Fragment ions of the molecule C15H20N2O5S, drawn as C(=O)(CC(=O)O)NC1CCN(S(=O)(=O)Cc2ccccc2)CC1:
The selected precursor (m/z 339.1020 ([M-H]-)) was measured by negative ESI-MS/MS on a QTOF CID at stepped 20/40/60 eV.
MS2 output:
m/z 63.964, Int. 2
m/z 112.076, Int. 3
m/z 141.103, Int. 21
m/z 153.002, Int. 3
m/z 154.009, Int. 3
m/z 155.017, Int. 15
m/z 253.102, Int. 2
m/z 295.113, Int. 100
m/z 339.103, Int. 2
